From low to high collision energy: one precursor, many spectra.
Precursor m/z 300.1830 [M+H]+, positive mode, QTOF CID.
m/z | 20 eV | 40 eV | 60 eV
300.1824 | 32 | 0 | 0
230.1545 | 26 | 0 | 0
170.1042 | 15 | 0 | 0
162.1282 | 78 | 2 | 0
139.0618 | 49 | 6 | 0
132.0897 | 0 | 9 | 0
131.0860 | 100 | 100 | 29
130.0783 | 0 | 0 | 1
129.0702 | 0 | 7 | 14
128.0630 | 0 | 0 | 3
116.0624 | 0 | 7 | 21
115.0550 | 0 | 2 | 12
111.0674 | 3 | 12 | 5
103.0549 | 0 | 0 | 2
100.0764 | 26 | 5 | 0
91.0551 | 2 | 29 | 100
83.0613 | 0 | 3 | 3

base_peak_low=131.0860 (C10H11+); base_peak_high=91.0551 (C7H7+)
1. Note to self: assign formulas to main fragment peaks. 230.1545 C15H20NO+; 170.1042 C6H12N5O+; 162.1282 C11H16N+; 139.0618 C5H7N4O+; 131.0860 C10H11+; 129.0702 C10H9+; 116.0624 C9H8+; 115.0550 C9H7+
2. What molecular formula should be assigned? C16H21N5O
3. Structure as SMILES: CN(C(=O)CCCc1nnn[nH]1)C1CCc2ccccc2C1
